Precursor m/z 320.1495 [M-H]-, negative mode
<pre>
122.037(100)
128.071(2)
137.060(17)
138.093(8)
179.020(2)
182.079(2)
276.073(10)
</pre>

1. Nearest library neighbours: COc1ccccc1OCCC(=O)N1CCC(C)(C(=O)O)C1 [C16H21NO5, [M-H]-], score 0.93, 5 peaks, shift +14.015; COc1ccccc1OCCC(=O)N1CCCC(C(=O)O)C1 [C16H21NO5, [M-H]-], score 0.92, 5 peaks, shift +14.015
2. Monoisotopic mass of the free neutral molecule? 321.1576
3. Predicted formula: C17H23NO5
4. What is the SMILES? COc1cc(C)ccc1OCCC(=O)N1CCC(C)(C(=O)O)C1
5. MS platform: Bruker timsTOF Pro 2
6. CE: 40 eV
7. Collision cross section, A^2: 251.8
